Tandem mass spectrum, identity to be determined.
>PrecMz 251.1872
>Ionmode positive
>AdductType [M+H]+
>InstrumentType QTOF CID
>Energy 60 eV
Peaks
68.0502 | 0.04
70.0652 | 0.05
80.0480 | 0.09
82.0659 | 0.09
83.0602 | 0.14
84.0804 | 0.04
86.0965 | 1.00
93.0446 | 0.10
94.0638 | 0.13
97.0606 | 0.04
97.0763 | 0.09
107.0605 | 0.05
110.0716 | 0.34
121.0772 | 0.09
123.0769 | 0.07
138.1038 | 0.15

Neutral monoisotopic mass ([M+H]+): 251.1872 - 1.0073 = 250.1799 Da
Mass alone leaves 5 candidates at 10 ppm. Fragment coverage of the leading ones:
C13H22N4O +2.2 ppm, 87%
C10H23FN4O2 -2.3 ppm, 62%
C11H27N2O2P -4.4 ppm, 53%
Note: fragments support C13H22N4O best. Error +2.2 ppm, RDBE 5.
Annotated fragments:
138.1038 C7H12N3+, loss of C6H11NO
110.0716 C5H8N3+, loss of C8H15NO
94.0638 C6H8N+, loss of C7H15N3O
93.0446 C5H5N2+, loss of C8H18N2O
86.0965 C5H12N+, loss of C8H11N3O
83.0602 C4H7N2+, loss of C9H16N2O
82.0659 C5H8N+, loss of C8H15N3O
Annotated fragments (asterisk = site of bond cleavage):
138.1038 *Nc1c2c(nn1C)CCC2
86.0965 *CN(C)C(C)C
These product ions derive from CC(C)N(C)CC(=O)Nc1c2c(nn1C)CCC2, molecular formula C13H22N4O.
